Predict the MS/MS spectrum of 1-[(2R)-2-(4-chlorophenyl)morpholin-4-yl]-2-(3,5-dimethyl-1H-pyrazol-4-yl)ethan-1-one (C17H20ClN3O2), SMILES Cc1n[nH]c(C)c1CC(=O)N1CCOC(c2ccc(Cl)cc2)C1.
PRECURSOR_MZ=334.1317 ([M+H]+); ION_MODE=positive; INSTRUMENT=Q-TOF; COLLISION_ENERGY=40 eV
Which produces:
DOMINANT (30-100%): 109.076 [C6H9N2+]
INTERMEDIATE (5-30%): 198.069 [C10H13ClNO+], 137.071 [C7H9N2O+]
MINOR (0-5%): 334.133 [C17H21ClN3O2+], 68.050 [C4H6N+]
Collision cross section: 187.6
